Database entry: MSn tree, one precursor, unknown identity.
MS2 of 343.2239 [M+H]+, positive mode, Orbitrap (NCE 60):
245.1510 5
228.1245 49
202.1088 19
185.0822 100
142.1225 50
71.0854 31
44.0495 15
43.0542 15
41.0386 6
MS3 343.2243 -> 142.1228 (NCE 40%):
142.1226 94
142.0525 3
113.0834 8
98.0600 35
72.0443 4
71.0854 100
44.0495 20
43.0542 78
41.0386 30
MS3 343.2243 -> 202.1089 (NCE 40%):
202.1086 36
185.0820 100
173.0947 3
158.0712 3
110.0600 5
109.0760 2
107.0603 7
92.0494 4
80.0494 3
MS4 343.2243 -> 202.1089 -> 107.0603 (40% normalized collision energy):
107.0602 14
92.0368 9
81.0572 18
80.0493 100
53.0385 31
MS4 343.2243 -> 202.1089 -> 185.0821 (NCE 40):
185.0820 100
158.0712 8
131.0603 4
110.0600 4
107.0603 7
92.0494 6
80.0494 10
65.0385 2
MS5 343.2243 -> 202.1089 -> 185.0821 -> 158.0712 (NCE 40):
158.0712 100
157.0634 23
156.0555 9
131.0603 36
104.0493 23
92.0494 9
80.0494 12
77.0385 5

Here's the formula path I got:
C18H27N6O+ -(C10H11N5)-> C8H16NO+
C18H27N6O+ -(C8H15NO)-> C10H12N5+ -(C4H5N3)-> C6H7N2+
C18H27N6O+ -(C8H15NO)-> C10H12N5+ -(H3N)-> C10H9N4+ -(CHN)-> C9H8N3+
Question: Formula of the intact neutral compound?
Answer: C18H26N6O
Question: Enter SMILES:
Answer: CCC(CC)C(=O)NCCNc1ccc(Nc2cccc(C)n2)nn1
